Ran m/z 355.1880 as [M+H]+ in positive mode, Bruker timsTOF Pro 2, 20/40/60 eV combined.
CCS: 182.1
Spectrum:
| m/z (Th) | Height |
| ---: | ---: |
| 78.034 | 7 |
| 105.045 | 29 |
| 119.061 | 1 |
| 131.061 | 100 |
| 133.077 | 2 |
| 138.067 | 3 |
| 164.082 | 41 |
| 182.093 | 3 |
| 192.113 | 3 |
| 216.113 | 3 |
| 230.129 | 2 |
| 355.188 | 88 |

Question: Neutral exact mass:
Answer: 354.1804
Question: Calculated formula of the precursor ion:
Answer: C18H23N6O2+
Question: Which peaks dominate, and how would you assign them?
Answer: 164.082 C8H10N3O+, 131.061 C8H7N2+, 78.034 C5H4N+
Question: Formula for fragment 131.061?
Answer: C8H7N2+
Question: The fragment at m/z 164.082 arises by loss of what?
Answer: C10H13N3O
Question: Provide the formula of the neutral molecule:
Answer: C18H22N6O2
Question: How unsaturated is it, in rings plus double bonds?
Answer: 11
Question: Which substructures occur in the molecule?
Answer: tertiary amine; aniline nitrogen; pyridine; morpholine; imidazole
Question: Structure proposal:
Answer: Cn1ccnc(NCC2CN(Cc3cn4ccccc4n3)CCO2)c1=O
